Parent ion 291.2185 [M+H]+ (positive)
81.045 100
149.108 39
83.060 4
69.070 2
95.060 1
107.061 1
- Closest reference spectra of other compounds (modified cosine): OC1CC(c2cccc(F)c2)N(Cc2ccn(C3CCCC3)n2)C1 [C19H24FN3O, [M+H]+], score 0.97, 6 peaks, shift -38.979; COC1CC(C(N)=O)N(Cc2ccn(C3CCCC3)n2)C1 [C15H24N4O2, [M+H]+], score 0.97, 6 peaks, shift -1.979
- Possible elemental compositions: C16H26N4O (+1.9 ppm), C13H27FN4O2 (-2.0 ppm), C16H34S2 (+3.6 ppm), C14H31N2O2P (-3.8 ppm), C15H30O5 (+6.5 ppm); 8 CHNOPSFCl formulas within 10 ppm
- Elemental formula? C16H26N4O
- Notes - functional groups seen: lactam, tertiary amine, piperazine, pyrazole
- What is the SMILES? CC(C)C1C(=O)NCCN1Cc1ccn(C2CCCC2)n1
- Give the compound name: 4-[(1-cyclopentyl-1H-pyrazol-3-yl)methyl]-3-(propan-2-yl)piperazin-2-one
- MS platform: Bruker timsTOF Pro 2
- Which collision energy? 40 eV
- CCS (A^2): 171.4
